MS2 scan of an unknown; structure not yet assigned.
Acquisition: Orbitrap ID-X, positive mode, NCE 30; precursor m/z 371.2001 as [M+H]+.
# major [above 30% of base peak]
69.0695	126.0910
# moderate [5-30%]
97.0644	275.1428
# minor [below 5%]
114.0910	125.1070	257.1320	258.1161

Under [M+H]+, neutral M equals 371.2001 - 1.0073 = 370.1928 Da.
Exam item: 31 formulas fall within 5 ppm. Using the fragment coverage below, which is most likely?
C16H24F2N6O2 -0.2 ppm, 100%
C18H30N2O4S +0.5 ppm, 100%
C11H30N8O2S2 -1.3 ppm, 100%
C19H23FN6O +2.9 ppm, 100%
The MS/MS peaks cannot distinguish C18H30N2O4S from C16H24F2N6O2. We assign C18H30N2O4S (+0.5 ppm error, RDBE 5).
Can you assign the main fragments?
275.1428 C12H23N2O3S+, loss of C6H8O
258.1161 C12H20NO3S+, loss of C6H11NO
126.0910 C7H12NO+, loss of C11H19NO3S
97.0644 C6H9O+, loss of C12H22N2O3S
69.0695 C5H9+, loss of C13H22N2O4S
Identified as N-cyclobutylmethanesulfonyl-4-cyclopentaneamidocyclohexane-1-carboxamide (C18H30N2O4S); SMILES: O=C(NC1CCC(C(=O)NS(=O)(=O)CC2CCC2)CC1)C1CCCC1
